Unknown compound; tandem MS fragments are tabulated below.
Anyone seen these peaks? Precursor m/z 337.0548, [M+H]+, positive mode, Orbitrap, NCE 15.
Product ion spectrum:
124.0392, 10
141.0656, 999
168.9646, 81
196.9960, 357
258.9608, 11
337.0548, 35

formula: C15H17BrN2O2
groups: amide; benzene ring; aryl bromide
smiles: Cc1noc(C)c1C(=O)NC(C)(C)c1ccccc1Br
name: N-[2-(2-bromophenyl)propan-2-yl]-3,5-dimethyl-1,2-oxazole-4-carboxamide
